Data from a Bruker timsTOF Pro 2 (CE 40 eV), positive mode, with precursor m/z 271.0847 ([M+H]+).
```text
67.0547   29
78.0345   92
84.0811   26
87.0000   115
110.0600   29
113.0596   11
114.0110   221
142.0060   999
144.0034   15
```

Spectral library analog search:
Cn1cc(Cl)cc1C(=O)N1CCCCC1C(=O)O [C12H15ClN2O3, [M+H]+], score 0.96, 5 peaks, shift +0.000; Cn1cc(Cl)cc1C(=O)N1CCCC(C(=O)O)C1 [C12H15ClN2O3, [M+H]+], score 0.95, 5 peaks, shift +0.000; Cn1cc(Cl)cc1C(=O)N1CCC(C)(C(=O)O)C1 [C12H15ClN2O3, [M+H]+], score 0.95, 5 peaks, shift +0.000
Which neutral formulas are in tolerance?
C12H15ClN2O3 (+1.1 ppm), C9H16ClFN2O4 (-3.1 ppm), C10H11F5N2O (-6.4 ppm), C13H18O2S2 (+9.6 ppm); 29 CHNOPSFCl formulas within 10 ppm
Chemical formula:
C12H15ClN2O3
Calculated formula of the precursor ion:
C12H16ClN2O3+
Which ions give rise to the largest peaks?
142.0060 C6H5ClNO+; 114.0110 C5H5ClN+; 78.0345 C5H4N+
Sum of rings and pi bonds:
6
Give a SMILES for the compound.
O=C(O)C1CCN(C(=O)c2cc(Cl)cn2C)CC1
